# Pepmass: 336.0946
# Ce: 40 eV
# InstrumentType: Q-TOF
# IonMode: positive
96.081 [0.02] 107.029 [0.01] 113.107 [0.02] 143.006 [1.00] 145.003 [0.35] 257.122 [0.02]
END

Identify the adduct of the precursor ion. [M+H]+. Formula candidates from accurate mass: C13H19ClFN3O2S (+0.8 ppm), C11H18N3O7P (-2.7 ppm), C9H18FNO11 (+2.8 ppm), C22H10FN3 (+4.3 ppm), C18H13N3O4 (-9.8 ppm); 79 CHNOPSFCl formulas within 10 ppm. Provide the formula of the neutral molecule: C13H19ClFN3O2S. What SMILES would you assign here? NS(=O)(=O)NCC1CCCN(Cc2ccc(F)cc2Cl)C1.
